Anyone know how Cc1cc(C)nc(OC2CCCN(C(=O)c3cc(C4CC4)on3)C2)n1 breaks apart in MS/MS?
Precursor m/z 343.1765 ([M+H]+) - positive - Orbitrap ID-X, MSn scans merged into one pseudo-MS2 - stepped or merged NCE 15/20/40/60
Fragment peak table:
{"Mz": [41.0386, 53.0385, 55.0542, 65.0385, 67.0541, 69.0334, 82.0286, 82.0650, 84.0807, 110.0599, 125.0708, 136.0393, 154.0498, 165.0658, 191.1178, 219.1128, 343.1766],
 "i": [3.9, 4.8, 2.8, 2.3, 6.0, 26.8, 2.6, 8.9, 2.8, 9.5, 9.0, 4.4, 26.8, 2.7, 12.3, 100.0, 9.4]}
